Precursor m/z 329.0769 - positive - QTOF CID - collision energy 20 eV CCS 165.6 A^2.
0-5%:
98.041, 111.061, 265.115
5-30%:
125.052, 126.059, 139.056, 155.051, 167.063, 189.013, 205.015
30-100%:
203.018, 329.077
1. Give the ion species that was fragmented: [M+H]+
2. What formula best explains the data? C14H14F2N2O3S
3. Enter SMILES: COc1ccc(S(=O)(=O)N(C)c2ncccc2F)c(C)c1F
